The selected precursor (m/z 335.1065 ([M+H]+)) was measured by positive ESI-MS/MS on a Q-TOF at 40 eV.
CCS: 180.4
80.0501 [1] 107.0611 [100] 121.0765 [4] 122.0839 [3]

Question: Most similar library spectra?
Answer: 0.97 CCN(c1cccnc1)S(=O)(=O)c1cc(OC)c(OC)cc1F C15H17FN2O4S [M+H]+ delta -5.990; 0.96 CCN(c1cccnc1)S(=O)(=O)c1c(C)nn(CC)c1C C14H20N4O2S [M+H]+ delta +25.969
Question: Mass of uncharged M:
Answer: 334.0987
Question: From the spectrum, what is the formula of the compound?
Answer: C16H18N2O4S
Question: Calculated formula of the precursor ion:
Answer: C16H19N2O4S+
Question: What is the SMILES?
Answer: c1cc(S(=O)(=O)N(CC)c2cccnc2)cc2c1OCCCO2
Question: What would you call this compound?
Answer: N-ethyl-N-(pyridin-3-yl)-3,4-dihydro-2H-1,5-benzodioxepine-7-sulfonamide
